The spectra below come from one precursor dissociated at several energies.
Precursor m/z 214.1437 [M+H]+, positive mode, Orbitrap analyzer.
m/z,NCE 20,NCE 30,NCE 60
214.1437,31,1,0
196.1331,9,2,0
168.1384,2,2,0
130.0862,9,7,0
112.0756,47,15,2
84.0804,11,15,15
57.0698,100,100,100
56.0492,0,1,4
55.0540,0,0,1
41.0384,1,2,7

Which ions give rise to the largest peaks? 112.0756 C6H10NO+, 84.0804 C5H10N+, 57.0698 C4H9+
Formula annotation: C11H19NO3
Structure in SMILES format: CC(C)(C)C(=O)N1CCCC(C(=O)O)C1
Molecule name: 1-(2,2-dimethylpropanoyl)piperidine-3-carboxylic acid
